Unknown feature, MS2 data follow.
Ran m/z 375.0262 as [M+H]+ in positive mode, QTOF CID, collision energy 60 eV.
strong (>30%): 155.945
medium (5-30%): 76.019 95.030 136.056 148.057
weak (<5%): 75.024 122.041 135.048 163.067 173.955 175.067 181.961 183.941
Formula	C16H12BrFN4O
Smiles	Cc1c(NC(=O)c2ccc(Br)cn2)cnn1-c1ccccc1F
Name	5-bromo-N-[1-(2-fluorophenyl)-5-methyl-1H-pyrazol-4-yl]pyridine-2-carboxamide
